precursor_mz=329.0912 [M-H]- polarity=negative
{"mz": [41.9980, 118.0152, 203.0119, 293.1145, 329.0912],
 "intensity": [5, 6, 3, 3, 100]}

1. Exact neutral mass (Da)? 330.0996
2. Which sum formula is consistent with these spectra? C15H15ClN6O
3. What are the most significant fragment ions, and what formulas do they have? 118.0152 C4N5-
4. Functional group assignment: aniline nitrogen; benzene ring; piperidine; aryl chloride
5. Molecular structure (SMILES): Clc1cccc(Nc2nc3nonc3nc2N2CCCCC2)c1
6. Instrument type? Orbitrap ID-X
7. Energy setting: 20% (normalized)
